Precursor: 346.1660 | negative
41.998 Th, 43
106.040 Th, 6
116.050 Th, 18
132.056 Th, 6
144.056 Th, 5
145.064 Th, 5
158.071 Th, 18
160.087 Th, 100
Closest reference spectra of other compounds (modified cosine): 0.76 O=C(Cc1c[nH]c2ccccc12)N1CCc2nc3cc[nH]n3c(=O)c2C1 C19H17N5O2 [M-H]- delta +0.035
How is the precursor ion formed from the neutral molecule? [M-H]-
Provide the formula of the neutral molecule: C20H21N5O
Which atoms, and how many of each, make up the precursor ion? C20H20N5O-
Write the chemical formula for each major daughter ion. 160.087 C9H10N3-; 158.071 C9H8N3-; 145.064 C8H7N3-; 144.056 C8H6N3-; 132.056 C7H6N3-; 116.050 C8H6N-; 41.998 CNO-
Compound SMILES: Cc1cc2ncc(CCCNC(=O)Cn3ccc4ccccc43)cn2n1
Which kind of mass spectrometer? Orbitrap ID-X
CE: 60% (normalized)
